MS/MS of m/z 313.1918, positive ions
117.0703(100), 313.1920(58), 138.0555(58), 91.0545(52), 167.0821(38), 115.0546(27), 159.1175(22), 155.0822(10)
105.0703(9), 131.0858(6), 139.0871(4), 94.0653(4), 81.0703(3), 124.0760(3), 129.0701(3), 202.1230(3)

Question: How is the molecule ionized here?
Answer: [M+H]+
Question: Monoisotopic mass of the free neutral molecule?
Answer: 312.1838
Question: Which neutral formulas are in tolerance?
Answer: C19H24N2O2 (+2.4 ppm), C17H29O3P (-2.9 ppm), C15H30ClFO3 (-7.1 ppm); 26 CHNOPSFCl formulas within 10 ppm
Question: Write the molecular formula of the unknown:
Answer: C19H24N2O2
Question: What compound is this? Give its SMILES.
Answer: CC(C)c1cc(C(=O)N2CCC(c3ccccc3)CC2C)no1
Question: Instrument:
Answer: Bruker timsTOF Pro 2
Question: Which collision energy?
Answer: 20/40/60 eV combined
Question: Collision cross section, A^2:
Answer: 181.2
